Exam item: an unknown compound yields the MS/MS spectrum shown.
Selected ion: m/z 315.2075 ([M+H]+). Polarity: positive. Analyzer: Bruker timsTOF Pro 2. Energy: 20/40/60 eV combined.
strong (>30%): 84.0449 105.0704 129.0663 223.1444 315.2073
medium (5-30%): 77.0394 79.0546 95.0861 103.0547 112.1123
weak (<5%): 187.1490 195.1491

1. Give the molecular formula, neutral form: C19H26N2O2
2. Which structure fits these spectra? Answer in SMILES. C1CC(C(=O)NCC2(c3ccccc3C)CCCCC2)NC1=O
